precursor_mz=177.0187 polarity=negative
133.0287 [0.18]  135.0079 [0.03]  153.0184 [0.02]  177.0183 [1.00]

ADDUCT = [M-H]-
NEUTRAL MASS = 178.0266
FORMULA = C9H6O4
FRAGMENTS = 133.0287 C8H5O2-
CLASS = Coumarins and derivatives
SMILES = O=c1cc(O)c2ccc(O)cc2o1
NAME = 4,7-Dihydroxycoumarin
INSTRUMENT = Orbitrap ID-X
COLLISION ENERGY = NCE 20%
